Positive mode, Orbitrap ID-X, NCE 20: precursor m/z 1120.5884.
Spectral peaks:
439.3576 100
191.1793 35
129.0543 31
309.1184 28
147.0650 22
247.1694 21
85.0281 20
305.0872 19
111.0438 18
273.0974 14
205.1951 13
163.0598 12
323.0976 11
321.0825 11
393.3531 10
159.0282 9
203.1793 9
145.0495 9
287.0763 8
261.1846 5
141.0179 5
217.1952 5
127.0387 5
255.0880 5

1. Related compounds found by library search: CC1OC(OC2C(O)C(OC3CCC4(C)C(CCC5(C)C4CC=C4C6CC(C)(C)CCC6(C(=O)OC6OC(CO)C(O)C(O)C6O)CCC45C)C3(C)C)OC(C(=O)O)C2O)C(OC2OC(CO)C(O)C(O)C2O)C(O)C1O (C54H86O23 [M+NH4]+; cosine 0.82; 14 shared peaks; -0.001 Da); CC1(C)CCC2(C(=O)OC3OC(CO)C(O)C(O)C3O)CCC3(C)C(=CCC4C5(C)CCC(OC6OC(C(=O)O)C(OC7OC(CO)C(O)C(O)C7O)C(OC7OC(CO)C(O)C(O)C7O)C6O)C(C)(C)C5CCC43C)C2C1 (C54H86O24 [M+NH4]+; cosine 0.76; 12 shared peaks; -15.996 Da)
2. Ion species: [M+NH4]+
3. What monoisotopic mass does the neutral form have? 1102.5560
4. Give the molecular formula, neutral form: C54H86O23
5. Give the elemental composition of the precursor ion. C54H90NO23+
6. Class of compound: Lipids and lipid-like molecules > Prenol lipids > Terpene glycosides
7. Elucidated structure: CC1OC(OC2C(C(=O)O)OC(OC3CCC4(C)C(CCC5(C)C4CC=C4C6CC(C)(C)CCC6(C(=O)OC6OC(CO)C(O)C(O)C6O)CCC45C)C3(C)C)C(OC3OC(CO)C(O)C(O)C3O)C2O)C(O)C(O)C1O
8. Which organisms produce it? Schefflera arboricola
